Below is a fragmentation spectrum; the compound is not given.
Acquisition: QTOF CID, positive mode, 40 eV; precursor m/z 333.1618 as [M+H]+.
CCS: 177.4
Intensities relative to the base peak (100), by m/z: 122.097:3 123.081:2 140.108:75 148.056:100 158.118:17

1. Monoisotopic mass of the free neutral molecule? 332.1536
2. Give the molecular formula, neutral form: C18H21FN2O3
3. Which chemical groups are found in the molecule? carboxylic acid, amide, benzene ring, indole, piperidine, aryl fluoride
4. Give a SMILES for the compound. O=C(O)CCC1CCCCN1C(=O)Cc1c[nH]c2cc(F)ccc12
